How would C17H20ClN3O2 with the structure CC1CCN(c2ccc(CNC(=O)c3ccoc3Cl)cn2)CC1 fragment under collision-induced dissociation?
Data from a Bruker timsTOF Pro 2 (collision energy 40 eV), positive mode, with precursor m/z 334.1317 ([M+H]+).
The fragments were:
107.0610 <9> = C6H7N2+
119.0613 <10>
189.1393 <100> = C12H17N2+
264.0536 <18> = C12H11ClN3O2+
290.0695 <7> = C14H13ClN3O2+
332.1169 <13>
334.1317 <26> = C17H21ClN3O2+
